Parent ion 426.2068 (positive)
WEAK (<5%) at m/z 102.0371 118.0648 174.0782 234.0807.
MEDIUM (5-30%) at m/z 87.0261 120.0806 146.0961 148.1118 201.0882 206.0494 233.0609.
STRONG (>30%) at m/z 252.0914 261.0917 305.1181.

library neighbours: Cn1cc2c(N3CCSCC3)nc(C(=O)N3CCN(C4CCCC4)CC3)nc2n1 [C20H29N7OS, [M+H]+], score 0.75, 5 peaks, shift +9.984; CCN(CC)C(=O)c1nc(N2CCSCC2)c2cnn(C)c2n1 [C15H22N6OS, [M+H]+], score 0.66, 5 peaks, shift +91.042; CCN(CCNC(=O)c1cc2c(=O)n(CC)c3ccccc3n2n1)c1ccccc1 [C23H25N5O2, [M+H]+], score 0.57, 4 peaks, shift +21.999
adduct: [M+H]+
candidate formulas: C11H31ClF2N9O2P (+0.1 ppm), C21H27N7OS (-0.6 ppm), C17H29F6NO4 (-1.3 ppm), C26H24FN5 (-4.8 ppm); 54 CHNOPSFCl formulas within 5 ppm
formula: C21H27N7OS
smiles: CCN(CCNC(=O)c1nc(N2CCSCC2)c2cnn(C)c2n1)c1ccccc1
name: N-{2-[ETHYL(PHENYL)AMINO]ETHYL}-1-METHYL-4-(THIOMORPHOLIN-4-YL)-1H-PYRAZOLO[3,4-D]PYRIMIDINE-6-CARBOXAMIDE
instrument: Orbitrap ID-X
collision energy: 60% (normalized)
